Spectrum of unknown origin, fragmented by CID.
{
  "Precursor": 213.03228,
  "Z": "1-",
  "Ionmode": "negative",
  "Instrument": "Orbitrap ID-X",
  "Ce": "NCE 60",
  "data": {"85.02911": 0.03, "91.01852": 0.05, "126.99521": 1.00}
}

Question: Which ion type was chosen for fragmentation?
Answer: [M-H]-
Question: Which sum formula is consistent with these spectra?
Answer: C10H11ClO3
Question: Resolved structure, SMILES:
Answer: CC(C)(Oc1ccc(Cl)cc1)C(=O)O
Question: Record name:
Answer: clofibric acid
